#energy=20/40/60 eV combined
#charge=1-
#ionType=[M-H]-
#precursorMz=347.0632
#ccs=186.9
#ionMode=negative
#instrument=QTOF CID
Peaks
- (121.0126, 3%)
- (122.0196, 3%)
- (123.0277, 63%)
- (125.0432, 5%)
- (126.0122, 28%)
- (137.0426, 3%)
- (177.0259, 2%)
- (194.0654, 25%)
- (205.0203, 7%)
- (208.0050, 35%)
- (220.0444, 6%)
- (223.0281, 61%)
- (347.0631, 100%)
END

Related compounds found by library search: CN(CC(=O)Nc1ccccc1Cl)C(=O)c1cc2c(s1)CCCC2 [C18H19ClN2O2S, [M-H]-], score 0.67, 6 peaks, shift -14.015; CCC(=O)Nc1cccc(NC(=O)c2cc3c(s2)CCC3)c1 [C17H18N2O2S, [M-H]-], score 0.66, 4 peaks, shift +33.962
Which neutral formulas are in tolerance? C17H17ClN2O2S (+1.6 ppm), C14H16Cl2F2N4 (-4.4 ppm), C10H20O11S (-6.2 ppm), C8H16ClF2N6O3P (+7.7 ppm); 116 CHNOPSFCl formulas within 10 ppm
Write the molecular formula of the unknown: C17H17ClN2O2S
Major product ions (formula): 223.0281 C10H8ClN2O2-; 208.0050 C9H5ClN2O2-; 123.0277 C7H7S-
Give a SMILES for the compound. c12cc(C(=O)N(C)CC(=O)Nc3cccc(Cl)c3)sc1CCC2
